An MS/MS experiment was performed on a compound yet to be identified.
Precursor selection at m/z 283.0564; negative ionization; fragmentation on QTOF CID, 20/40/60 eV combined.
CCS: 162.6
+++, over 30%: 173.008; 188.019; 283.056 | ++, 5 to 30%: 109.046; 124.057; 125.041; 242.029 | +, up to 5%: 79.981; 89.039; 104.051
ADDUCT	[M-H]-
FORMULA	C12H13FN2O3S
GROUPS	sulfonamide; benzene ring; aryl fluoride
SMILES	O=S(=O)(NCc1cc(C)no1)c1cc(C)cc(F)c1
